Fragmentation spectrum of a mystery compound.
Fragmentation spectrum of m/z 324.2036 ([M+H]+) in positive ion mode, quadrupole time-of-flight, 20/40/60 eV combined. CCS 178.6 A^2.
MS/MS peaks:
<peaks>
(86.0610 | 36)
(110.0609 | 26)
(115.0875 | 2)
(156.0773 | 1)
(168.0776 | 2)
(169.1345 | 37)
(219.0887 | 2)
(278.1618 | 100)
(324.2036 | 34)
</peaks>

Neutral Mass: 323.1957
Precursor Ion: C15H26N5O3+
Fragments: 278.1618 C13H20N5O2+; 169.1345 C9H17N2O+; 110.0609 C6H8NO+; 86.0610 C4H8NO+
Neutral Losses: C2H6O (ethanol) to 278.1618
Formula: C15H25N5O3
Rdbe: 6
Groups: ester; aniline nitrogen; urea; piperidine; imidazole
Smiles: CCOC(=O)c1ncn(C2CCN(C(=O)N(C)CC)CC2)c1N
Name: ethyl 5-amino-1-{1-[ethyl(methyl)carbamoyl]piperidin-4-yl}-1H-imidazole-4-carboxylate
